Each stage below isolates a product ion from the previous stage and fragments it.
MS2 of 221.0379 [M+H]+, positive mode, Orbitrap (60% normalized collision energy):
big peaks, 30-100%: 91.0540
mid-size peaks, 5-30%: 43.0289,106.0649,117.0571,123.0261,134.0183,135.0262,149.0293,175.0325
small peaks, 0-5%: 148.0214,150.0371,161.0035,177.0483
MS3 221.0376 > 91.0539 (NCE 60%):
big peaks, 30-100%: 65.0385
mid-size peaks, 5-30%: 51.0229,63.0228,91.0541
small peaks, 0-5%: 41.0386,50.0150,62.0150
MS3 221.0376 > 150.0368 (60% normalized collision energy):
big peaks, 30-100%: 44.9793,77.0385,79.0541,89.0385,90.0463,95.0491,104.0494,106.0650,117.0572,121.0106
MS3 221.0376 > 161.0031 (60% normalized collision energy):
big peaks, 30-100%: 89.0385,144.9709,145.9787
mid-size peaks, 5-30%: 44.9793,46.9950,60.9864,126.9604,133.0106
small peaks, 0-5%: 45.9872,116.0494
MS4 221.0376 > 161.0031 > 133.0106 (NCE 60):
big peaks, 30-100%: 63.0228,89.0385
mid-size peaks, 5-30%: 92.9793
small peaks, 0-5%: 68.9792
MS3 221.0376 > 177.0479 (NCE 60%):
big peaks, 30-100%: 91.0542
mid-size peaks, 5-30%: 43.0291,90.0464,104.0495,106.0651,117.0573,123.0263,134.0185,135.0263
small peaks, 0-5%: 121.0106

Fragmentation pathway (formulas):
C10H9N2O2S+ -(CO2)-> C9H9N2S+
FORMULA	C10H8N2O2S
SMILES	Nc1nc(-c2ccc(C(=O)O)cc2)cs1
